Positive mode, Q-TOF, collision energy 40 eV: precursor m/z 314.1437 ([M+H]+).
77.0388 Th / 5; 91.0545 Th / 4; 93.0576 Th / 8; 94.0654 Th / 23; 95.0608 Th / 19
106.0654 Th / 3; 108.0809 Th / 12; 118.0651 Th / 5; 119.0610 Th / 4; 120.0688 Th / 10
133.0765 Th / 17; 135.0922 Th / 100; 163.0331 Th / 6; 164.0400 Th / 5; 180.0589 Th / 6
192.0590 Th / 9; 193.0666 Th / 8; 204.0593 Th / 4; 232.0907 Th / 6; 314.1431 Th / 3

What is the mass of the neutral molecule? 313.1361
Proposed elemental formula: C16H19N5S
Name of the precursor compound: 4-(1-{5,6-dimethylthieno[2,3-d]pyrimidin-4-yl}pyrrolidin-2-yl)-1-methyl-1H-pyrazole
Q: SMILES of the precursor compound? Cc1sc2ncnc(N3CCCC3c3cnn(C)c3)c2c1C
